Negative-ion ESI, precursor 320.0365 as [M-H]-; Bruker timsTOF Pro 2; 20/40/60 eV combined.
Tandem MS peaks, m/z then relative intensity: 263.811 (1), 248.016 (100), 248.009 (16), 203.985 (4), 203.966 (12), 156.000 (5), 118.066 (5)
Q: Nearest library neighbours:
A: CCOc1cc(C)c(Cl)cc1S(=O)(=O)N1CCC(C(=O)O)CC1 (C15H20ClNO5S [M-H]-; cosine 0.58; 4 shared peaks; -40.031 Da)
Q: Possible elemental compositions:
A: C12H16ClNO5S (0.0 ppm), C15H13Cl2N3O (+0.7 ppm), C11H14ClFN3O3P (-2.4 ppm), C11H17ClN3O2PS (-9.3 ppm); 84 CHNOPSFCl formulas within 10 ppm
Q: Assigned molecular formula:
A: C12H16ClNO5S
Q: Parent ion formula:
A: C12H15ClNO5S-
Q: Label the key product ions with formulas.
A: 248.016 C9H11ClNO3S-
Q: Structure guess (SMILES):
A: COc1cc(C)c(S(=O)(=O)N(C)CCC(=O)O)cc1Cl
